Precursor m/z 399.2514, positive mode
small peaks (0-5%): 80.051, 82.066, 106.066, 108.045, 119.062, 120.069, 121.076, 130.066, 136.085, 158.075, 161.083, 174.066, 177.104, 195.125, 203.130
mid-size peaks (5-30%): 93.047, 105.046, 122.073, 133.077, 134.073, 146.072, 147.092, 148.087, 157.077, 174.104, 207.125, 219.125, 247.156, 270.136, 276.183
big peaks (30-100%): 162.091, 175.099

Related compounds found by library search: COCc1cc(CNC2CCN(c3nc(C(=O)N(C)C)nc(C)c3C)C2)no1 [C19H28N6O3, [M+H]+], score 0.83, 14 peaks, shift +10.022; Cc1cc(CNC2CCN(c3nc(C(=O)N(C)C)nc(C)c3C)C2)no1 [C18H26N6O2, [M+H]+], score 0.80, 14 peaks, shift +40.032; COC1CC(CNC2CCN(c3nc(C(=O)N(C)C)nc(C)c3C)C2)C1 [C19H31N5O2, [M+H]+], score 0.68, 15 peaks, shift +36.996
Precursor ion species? [M+H]+
Elemental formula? C21H30N6O2
Note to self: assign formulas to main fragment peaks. 207.125 C10H15N4O+, 175.099 C9H11N4+, 174.104 C10H12N3+, 162.091 C10H12NO+, 134.073 C7H8N3+
Structural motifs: amide, secondary amine, pyrrolidine, pyrimidine
In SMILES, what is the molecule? Cc1nc(C(=O)N(C)C)nc(N2CCC(NCc3cc(C4CCC4)on3)C2)c1C
Which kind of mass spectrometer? Bruker timsTOF Pro 2
Collision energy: 60 eV
Collision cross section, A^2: 198.1
